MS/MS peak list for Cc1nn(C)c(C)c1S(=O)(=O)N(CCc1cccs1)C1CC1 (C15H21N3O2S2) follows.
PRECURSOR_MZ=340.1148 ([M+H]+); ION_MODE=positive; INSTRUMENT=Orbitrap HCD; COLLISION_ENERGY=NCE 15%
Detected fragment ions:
111.026	12	C6H7S+
166.069	2	C9H12NS+
173.038	45	C6H9N2O2S+
242.096	100	C10H16N3O2S+
271.057	3
340.115	23	C15H22N3O2S2+
